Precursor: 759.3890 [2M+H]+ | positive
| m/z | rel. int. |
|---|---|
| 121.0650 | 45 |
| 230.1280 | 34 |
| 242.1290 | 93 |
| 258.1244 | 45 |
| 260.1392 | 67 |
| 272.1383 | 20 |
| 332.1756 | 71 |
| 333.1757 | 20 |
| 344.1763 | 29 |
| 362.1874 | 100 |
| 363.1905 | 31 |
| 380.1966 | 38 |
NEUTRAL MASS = 379.1896
FORMULA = C22H25N3O3
FRAGMENTS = 362.1874 C22H24N3O2+; 332.1756 C21H22N3O+; 242.1290 C14H16N3O+
RDBE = 12
SMILES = CCn1c(C2OCCC2c2ccccc2)nn(Cc2ccc(CO)cc2)c1=O
INSTRUMENT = Bruker timsTOF Pro 2
COLLISION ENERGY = 60 eV
CCS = 269.6
